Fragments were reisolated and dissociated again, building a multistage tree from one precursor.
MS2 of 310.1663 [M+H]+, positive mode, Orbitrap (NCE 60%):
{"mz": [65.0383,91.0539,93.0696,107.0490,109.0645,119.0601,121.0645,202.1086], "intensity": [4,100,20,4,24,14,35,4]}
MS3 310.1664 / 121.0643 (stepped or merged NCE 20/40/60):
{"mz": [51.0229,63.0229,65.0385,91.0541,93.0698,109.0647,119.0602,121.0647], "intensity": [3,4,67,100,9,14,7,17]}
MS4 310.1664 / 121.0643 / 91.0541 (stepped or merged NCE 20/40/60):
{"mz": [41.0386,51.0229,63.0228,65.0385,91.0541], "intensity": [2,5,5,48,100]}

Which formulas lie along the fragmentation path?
C17H20N5O+, minus C9H11N5 gives C8H9O+, minus CH2O gives C7H7+
Formula	C17H19N5O
Smiles	COc1ccccc1CNc1cc(-n2nc(C)cc2C)ncn1
